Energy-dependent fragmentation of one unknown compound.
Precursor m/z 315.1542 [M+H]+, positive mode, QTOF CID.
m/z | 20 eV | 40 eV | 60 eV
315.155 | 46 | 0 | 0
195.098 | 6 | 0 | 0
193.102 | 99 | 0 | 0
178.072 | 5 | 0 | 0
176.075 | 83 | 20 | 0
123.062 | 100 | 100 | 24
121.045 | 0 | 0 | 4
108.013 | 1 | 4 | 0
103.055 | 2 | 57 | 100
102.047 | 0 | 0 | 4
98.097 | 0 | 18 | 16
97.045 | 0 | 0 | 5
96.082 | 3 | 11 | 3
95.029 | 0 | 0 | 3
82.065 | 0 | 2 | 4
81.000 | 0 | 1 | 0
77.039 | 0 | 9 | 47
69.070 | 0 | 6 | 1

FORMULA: C15H23FN2O2S
SMILES: CC(NC1CCN(S(C)(=O)=O)CC1C)c1cccc(F)c1
